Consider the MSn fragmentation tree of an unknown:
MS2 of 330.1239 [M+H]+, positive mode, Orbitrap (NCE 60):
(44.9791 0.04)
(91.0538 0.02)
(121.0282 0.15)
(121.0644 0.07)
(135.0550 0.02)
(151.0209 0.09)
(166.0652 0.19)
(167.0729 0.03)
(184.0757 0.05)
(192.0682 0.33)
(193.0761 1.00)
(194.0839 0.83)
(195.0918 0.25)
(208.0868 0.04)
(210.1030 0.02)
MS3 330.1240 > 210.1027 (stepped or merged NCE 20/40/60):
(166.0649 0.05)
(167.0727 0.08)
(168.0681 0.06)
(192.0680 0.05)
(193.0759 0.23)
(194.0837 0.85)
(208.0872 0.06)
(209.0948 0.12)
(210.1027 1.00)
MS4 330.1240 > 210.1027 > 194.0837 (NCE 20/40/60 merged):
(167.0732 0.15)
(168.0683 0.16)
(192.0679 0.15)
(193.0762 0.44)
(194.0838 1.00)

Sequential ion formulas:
C20H16N3O2+ -(C7H4O2)-> C13H12N3+ -(H2N)-> C13H10N2+
Q: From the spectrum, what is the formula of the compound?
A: C20H15N3O2
Q: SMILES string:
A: n1c2ccccc2c(NNC(=O)c2ccc(O)cc2)c2ccccc12
